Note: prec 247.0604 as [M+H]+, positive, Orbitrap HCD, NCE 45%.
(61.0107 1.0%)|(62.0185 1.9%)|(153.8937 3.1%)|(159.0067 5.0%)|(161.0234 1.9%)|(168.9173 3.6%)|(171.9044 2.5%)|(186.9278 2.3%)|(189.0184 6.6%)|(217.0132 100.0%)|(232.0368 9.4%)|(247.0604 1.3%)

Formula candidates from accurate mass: C9H6F4N4 (+1.1 ppm), C13H10O5 (+1.2 ppm), C8H13F3O3S (-2.5 ppm); 12 CHNOPSFCl formulas within 5 ppm
Determine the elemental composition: C13H10O5
Which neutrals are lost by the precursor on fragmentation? CH3 (a methyl radical) to 232.0368
Which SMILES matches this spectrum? COc1c2ccoc2c(OC)c2oc(=O)ccc12
What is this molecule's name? Isopimpinellin
Has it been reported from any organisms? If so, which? Apium graveolens, Toddalia asiatica, Ruta graveolens, Cnidium monnieri and others
